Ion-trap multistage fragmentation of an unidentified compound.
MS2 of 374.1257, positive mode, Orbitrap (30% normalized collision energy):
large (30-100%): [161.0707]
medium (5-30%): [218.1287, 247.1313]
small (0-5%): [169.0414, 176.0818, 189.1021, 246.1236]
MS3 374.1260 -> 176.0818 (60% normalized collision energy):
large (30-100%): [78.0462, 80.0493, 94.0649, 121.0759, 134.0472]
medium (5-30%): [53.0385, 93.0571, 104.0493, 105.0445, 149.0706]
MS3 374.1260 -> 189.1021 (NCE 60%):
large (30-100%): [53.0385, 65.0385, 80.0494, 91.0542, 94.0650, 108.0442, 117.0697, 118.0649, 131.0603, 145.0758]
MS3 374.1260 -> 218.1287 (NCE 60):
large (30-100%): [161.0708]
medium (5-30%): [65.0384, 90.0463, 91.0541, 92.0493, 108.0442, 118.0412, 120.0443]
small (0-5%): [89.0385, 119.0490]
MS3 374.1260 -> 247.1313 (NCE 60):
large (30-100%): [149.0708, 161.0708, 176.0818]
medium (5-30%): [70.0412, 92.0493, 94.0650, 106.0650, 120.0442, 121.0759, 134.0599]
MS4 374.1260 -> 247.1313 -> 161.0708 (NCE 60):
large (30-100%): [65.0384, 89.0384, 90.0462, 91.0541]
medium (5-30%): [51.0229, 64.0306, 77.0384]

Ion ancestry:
C19H21ClN3O3+ -(C10H11ClO2)-> C9H10N3O+
C19H21ClN3O3+ -(C7H5ClO2)-> C12H16N3O+
C19H21ClN3O3+ -(C6H4ClO)-> C13H17N3O2+ -(C4H8NO)-> C9H9N2O+
1. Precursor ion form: [M+H]+
2. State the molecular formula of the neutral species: C19H20ClN3O3
3. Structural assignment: Cn1nc(CNC(=O)C(C)(C)Oc2ccc(Cl)cc2)cc1-c1ccco1
